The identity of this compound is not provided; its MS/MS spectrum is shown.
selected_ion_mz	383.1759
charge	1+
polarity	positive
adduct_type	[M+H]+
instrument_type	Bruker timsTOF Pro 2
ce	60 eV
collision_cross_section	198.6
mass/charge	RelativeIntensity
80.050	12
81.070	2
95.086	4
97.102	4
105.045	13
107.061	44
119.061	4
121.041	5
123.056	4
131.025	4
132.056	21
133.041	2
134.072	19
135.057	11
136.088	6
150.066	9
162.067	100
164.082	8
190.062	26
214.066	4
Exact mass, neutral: 382.1675
Proposed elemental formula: C17H26N4O4S
Anyone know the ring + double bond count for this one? 7
Please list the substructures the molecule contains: amide; sulfonamide; pyrimidine
Assigned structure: CC1CCCCC1NC(=O)Cn1cnc2c(c1=O)CCN(S(C)(=O)=O)C2
